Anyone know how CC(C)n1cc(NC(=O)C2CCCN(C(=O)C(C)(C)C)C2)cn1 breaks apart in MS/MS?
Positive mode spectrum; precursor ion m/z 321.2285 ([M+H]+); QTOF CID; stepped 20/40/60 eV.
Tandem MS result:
strong (>30%): 177.114 [C9H13N4+] 196.134 [C11H18NO2+] 219.161 [C12H19N4+] 321.229 [C17H29N4O2+]
medium (5-30%): 84.056 [C3H6N3+] 84.081 [C5H10N+] 112.076 [C6H10NO+] 126.103 [C6H12N3+] 168.139 [C10H18NO+] 237.171 [C12H21N4O+] 303.219 [C17H27N4O+]
weak (<5%): 192.150 [C11H18N3+]
Ion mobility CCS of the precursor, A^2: 181.3
